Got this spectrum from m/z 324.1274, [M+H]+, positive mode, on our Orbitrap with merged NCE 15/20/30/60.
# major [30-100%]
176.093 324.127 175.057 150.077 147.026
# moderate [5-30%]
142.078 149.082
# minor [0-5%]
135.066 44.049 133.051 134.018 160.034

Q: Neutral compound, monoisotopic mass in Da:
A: 323.1205
Q: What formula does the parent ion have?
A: C17H18N5S+
Q: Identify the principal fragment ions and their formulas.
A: 176.093 C8H10N5+; 175.057 C11H11S+; 150.077 C6H8N5+; 147.026 C9H7S+; 135.066 C6H7N4+; 134.018 C8H6S+; 133.051 C6H5N4+; 44.049 C2H6N+
Q: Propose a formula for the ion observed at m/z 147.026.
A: C9H7S+
Q: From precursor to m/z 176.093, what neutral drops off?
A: C9H8S
Q: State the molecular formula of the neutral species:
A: C17H17N5S
Q: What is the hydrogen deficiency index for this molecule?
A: 12
Q: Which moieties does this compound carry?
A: benzene ring, thiophene, imidazole, pyrimidine
Q: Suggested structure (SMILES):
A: CC(Cc1csc2ccccc12)Nc1ncnc2c1ncn2C
